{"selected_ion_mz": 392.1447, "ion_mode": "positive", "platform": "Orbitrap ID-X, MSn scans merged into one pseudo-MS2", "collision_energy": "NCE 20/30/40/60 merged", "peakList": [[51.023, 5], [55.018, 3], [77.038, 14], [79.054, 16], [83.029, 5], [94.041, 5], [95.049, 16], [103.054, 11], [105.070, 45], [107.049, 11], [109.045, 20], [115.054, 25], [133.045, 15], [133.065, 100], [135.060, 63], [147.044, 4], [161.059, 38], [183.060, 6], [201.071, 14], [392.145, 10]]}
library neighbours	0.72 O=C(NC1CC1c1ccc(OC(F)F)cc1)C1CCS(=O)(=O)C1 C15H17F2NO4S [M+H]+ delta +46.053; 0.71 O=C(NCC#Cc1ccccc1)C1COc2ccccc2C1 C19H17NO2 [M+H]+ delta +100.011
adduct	[M+H-H2O]+
neutral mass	409.1489
formula	C24H21F2NO3
fragments	161.059 C10H9O2+; 135.060 C9H8F+; 133.065 C9H9O+; 115.054 C9H7+; 109.045 C7H6F+; 105.070 C8H9+; 95.049 C6H7O+; 79.054 C6H7+
class	Organoheterocyclic compounds > Lactams > Beta lactams
smiles	c1(N2C(=O)C(CCC(O)c3ccc(F)cc3)C2c2ccc(O)cc2)ccc(F)cc1
name	Ezetimibe
